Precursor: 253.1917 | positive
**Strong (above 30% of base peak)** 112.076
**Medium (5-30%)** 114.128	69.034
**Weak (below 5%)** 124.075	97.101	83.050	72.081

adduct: [M+H]+
formula: C14H24N2O2
fragments: 114.128 C7H16N+; 112.076 C6H10NO+; 69.034 C4H5O+
smiles: CC1CC(=O)NC(C(=O)NC2C(C)(C)C2(C)C)C1
name: (2S,4S)-4-methyl-6-oxo-N-(2,2,3,3-tetramethylcyclopropyl)piperidine-2-carboxamide
instrument: Bruker timsTOF Pro 2
collision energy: 40 eV
ccs: 169.8
